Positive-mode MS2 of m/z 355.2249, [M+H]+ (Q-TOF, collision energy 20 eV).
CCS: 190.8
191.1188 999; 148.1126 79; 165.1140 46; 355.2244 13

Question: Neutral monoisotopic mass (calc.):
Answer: 354.2168
Question: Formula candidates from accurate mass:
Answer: C19H26N6O (+2.3 ppm), C15H31FN2O6 (+2.8 ppm), C18H30N2O5 (+6.1 ppm), C16H36ClN2O2P (-7.5 ppm); 34 CHNOPSFCl formulas within 10 ppm
Question: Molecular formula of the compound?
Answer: C19H26N6O
Question: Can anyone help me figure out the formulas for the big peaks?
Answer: 191.1188 C11H15N2O+; 165.1140 C8H13N4+; 148.1126 C10H14N+
Question: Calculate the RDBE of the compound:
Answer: 10
Question: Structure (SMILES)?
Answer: Cc1cccnc1C(NC(=O)N1CCN(c2ncccn2)CC1)C(C)C
